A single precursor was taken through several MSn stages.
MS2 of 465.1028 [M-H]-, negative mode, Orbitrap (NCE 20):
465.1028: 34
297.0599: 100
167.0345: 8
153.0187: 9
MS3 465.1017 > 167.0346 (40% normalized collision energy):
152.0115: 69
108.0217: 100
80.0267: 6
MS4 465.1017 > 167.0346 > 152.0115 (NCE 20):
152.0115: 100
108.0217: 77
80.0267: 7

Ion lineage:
C21H21O12- -(C13H14O8)-> C8H7O4- -(CH3)-> C7H4O4-
Formula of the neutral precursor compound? C21H22O12. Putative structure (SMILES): COc1cc(C(=O)O)ccc1OC1OC(COC(=O)c2ccc(O)c(O)c2)C(O)C(O)C1O.
